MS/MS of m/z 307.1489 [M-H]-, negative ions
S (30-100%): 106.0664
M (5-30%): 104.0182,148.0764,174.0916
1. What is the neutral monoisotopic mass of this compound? 308.1558
2. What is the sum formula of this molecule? C16H24N2O2S
3. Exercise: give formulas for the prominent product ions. 174.0916 C11H12NO-, 148.0764 C9H10NO-, 106.0664 C7H8N-, 104.0182 C3H6NOS-
4. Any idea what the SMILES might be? Cc1cccc(NC(=O)CC(C)NCC2(O)CCSC2)c1
5. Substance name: 3-{[(3-hydroxythiolan-3-yl)methyl]amino}-N-(3-methylphenyl)butanamide
6. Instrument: Bruker timsTOF Pro 2
7. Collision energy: 40 eV
8. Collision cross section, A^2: 175.7
